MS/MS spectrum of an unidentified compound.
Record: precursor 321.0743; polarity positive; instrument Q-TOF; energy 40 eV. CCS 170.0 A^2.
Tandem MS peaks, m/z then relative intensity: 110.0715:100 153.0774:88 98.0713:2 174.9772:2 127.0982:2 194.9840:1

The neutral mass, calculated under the [M+H]+ assumption, is 321.0743 - 1.0073 = 320.0670 Da.
Mass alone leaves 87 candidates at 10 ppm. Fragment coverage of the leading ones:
C10H11F3N6OS +1.0 ppm, 100%
C13H13N4O4P -1.3 ppm, 100%
C14H13ClN4O3 -1.9 ppm, 100%
C9H10F2N6O5 -3.3 ppm, 100%
Coverage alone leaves C10H11F3N6OS and C13H13N4O4P tied. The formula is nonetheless C10H11F3N6OS (+1.0 ppm, RDBE 7).
Annotated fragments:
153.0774 C6H9N4O+, loss of C4H3F3N2S
110.0715 C5H8N3+, loss of C5H4F3N3OS
Annotation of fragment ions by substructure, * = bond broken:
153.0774 *C(=O)NCc1nnc(C)n1C
110.0715 *Cc1nnc(C)n1C
The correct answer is 3-[(4,5-dimethyl-4H-1,2,4-triazol-3-yl)methyl]-1-[4-(trifluoromethyl)-1,3-thiazol-2-yl]urea, C10H11F3N6OS, SMILES Cc1nnc(CNC(=O)Nc2nc(C(F)(F)F)cs2)n1C.
